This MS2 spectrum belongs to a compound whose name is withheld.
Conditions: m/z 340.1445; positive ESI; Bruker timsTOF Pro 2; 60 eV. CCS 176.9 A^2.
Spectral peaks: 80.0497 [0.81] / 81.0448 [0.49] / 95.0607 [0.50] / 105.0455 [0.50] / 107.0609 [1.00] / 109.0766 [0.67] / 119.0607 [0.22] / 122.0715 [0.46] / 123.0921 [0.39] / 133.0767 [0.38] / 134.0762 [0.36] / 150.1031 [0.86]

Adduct [M+H]+ -> M = 340.1445 - 1.0073 = 339.1372 Da
Taking C14H21N5O3S from the 51 candidates at 10 ppm (+2.1 ppm error, RDBE 7).
Top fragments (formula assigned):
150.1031 C8H12N3+, loss of C6H10N2O3S
109.0766 C6H9N2+, loss of C8H13N3O3S
107.0609 C6H7N2+, loss of C8H15N3O3S
105.0455 C6H5N2+, loss of C8H17N3O3S
95.0607 C5H7N2+, loss of C9H15N3O3S
81.0448 C4H5N2+, loss of C10H17N3O3S
80.0497 C5H6N+, loss of C9H16N4O3S
Bond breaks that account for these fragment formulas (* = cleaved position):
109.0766 *C(*)c1cnn(CC)c1
107.0609 *C(*)c1cnn(CC)c1
105.0455 *C(*)c1cnn(CC)c1
Best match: CCn1cc(C2OCCC2NS(=O)(=O)c2cn(C)c(C)n2)cn1 [C14H21N5O3S]
